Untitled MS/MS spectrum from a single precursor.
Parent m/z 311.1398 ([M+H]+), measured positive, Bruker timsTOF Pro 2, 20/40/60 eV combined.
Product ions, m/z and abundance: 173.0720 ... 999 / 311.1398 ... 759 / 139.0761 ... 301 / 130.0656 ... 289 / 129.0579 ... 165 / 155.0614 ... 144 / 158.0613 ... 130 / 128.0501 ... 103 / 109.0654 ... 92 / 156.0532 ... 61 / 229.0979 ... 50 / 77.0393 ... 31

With [M+H]+ as the ion type, we get M = 311.1398 - 1.0073 = 310.1325.
Mass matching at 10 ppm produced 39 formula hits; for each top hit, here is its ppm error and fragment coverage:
C18H18N2O3 +2.5 ppm, 100%
C8H16F2N8O3 +3.8 ppm, 100%
C12H19N6O2P +5.8 ppm, 100%
C11H15FN8O2 +7.5 ppm, 100%
Fragment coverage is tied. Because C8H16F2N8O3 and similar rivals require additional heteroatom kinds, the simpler C18H18N2O3 is chosen (+2.5 ppm; RDBE 11).
Major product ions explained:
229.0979 C13H13N2O2+, loss of C5H6O
173.0720 C10H9N2O+, loss of C8H10O2
158.0613 C10H8NO+, loss of C8H11NO2
155.0614 C10H7N2+, loss of C8H12O3
139.0761 C8H11O2+, loss of C10H8N2O
130.0656 C9H8N+, loss of C9H11NO3
129.0579 C9H7N+, loss of C9H12NO3
128.0501 C9H6N+, loss of C9H13NO3
109.0654 C7H9O+, loss of C11H10N2O2
Substructures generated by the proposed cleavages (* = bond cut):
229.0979 *C(COC)NC(=O)c1cccc2ncccc12
173.0720 *NC(=O)c1cccc2ncccc12
158.0613 *C(=O)c1cccc2ncccc12
139.0761 *C(COC)c1ccc(C)o1
Thus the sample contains N-[2-methoxy-1-(5-methylfuran-2-yl)ethyl]quinoline-5-carboxamide (C18H18N2O3), drawn as COCC(NC(=O)c1cccc2ncccc12)c1ccc(C)o1.
